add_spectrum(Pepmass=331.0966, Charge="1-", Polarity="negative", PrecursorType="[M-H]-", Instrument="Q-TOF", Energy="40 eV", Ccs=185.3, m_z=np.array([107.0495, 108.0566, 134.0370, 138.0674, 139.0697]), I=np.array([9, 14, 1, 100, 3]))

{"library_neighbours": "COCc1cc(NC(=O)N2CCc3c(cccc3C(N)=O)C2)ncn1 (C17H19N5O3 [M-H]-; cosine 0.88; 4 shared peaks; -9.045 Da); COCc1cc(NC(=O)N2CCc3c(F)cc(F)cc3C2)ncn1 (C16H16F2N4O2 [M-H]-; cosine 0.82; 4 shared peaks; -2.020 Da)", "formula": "C16H17ClN4O2", "smiles": "COCc1cc(NC(=O)N2CCc3cc(Cl)ccc3C2)ncn1"}
